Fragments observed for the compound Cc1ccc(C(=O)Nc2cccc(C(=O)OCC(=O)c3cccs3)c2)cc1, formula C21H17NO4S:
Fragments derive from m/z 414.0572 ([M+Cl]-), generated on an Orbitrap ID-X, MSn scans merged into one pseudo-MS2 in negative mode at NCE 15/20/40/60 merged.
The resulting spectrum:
# peak_mz	int	Annotation
60.9753	92
82.9961	179	C4H3S-
90.0349	1000	C6H4N-
91.0553	144	C7H7-
92.0506	323	C6H6N-
122.0250	64
135.0452	105	C8H7O2-
209.0845	728
210.0923	626	C14H12NO-
238.0873	88	C15H12NO2-
316.0976	253
350.0854	167	C20H16NO3S-
378.0797	261	C21H16NO4S-
